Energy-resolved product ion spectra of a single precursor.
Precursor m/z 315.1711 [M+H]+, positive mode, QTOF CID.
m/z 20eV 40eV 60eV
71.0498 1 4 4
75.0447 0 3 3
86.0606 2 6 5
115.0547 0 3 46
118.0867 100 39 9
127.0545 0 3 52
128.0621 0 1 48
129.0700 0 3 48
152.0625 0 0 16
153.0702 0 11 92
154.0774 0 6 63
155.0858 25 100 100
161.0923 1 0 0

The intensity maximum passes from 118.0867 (C5H12NO2+) at low energy to 155.0858 (C12H11+) at high energy.
formula	C18H22N2O3
smiles	COC1COCC1NC(=O)NC(C)c1cccc2ccccc12
